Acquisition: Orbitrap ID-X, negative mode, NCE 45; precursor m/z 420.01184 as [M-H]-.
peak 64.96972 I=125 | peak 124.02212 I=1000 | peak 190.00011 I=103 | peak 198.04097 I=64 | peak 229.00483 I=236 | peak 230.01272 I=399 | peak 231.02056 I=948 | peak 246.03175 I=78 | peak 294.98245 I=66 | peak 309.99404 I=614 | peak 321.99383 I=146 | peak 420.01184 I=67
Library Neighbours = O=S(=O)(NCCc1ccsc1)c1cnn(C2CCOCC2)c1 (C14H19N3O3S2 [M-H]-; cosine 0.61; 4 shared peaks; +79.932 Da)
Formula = C15H14F3N3O2S3
Fragments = 321.99383 C10H7F3N3O2S2-; 309.99404 C9H7F3N3O2S2-; 231.02056 C9H6F3N2S-; 229.00483 C9H4F3N2S-; 124.02212 C6H6NS-
Groups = sulfonamide; thiophene; pyrazole; trifluoromethyl
Smiles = Cc1sc(-c2cc(C(F)(F)F)[nH]n2)cc1S(=O)(=O)NCCc1cccs1
Name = 2-METHYL-N-[2-(THIOPHEN-2-YL)ETHYL]-5-[5-(TRIFLUOROMETHYL)-1H-PYRAZOL-3-YL]THIOPHENE-3-SULFONAMIDE
